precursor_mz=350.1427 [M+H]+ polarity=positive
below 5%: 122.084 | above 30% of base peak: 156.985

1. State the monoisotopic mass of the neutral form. 349.1357
2. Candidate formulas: C18H21ClFN3O (-0.8 ppm), C12H22F3NO7 (+1.7 ppm), C9H24ClN5O7 (-2.9 ppm), C13H24ClN5O2S (+4.3 ppm), C15H21F2NO6 (+5.0 ppm); 30 CHNOPSFCl formulas within 5 ppm
3. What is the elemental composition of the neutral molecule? C18H21ClFN3O
4. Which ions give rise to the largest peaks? 156.985 C7H3ClFO+; 122.084 C7H10N2+
5. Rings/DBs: 9
6. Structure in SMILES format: Cn1cccc1C(CNC(=O)c1ccc(F)cc1Cl)N1CCCC1
7. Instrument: Orbitrap ID-X
8. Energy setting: 60% (normalized)
